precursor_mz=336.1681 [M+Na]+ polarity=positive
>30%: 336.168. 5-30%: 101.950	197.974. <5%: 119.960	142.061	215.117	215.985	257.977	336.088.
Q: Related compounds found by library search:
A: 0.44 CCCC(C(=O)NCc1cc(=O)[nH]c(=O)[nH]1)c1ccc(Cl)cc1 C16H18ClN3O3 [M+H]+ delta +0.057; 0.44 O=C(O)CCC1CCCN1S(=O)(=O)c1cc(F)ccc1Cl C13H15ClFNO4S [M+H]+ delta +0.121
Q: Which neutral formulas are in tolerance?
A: C18H23N3O2 (-0.5 ppm), C9H25FN7O2P (-0.8 ppm), C13H24ClN7 (+2.3 ppm); 13 CHNOPSFCl formulas within 5 ppm
Q: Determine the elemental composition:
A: C18H23N3O2
Q: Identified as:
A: 3-[(2-ETHOXYPYRIDIN-3-YL)METHYL]-3-METHYL-1-(2-PHENYLETHYL)UREA
Q: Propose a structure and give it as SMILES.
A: CCOc1ncccc1CN(C)C(=O)NCCc1ccccc1
Q: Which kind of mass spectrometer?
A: Orbitrap ID-X
Q: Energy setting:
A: stepped or merged NCE 20/30/60
